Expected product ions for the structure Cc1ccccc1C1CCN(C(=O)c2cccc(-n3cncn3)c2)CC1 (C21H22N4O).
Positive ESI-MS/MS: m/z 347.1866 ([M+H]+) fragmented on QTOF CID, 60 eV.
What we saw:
90.034 (100, C6H4N+), 144.056 (100, C8H6N3+), 117.045 (93), 172.051 (61, C9H6N3O+), 145.040 (43), 105.070 (30, C8H9+), 91.054 (12, C7H7+), 131.086 (10, C10H11+), 129.070 (10, C10H9+), 89.039 (7, C7H5+), 115.055 (7, C9H7+), 77.039 (7, C6H5+)
